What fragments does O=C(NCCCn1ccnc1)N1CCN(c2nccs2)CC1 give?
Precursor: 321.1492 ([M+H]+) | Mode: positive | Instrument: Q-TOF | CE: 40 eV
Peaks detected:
	253.1121	29 C11H17N4OS+
	225.0810	5 C9H13N4OS+
	196.0544	100 C8H10N3OS+
	154.0456	13
	153.0495	29 C7H9N2S+
	127.0878	16 C6H11N2O+
	127.0334	16 C5H7N2S+
	99.0565	18 C4H7N2O+
